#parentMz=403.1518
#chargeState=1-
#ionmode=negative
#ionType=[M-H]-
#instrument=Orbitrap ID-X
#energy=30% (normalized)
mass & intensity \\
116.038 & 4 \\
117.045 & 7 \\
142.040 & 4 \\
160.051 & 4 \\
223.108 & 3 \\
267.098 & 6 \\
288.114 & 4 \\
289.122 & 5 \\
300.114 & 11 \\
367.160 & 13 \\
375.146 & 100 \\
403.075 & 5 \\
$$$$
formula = C21H20N6O3
neutral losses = N2 (nitrogen) to 375.146
groups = amide; lactam; benzene ring; morpholine
smiles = O=C1COCC(CC2CN(C(=O)c3cccc(-n4cnnn4)c3)c3ccccc32)N1
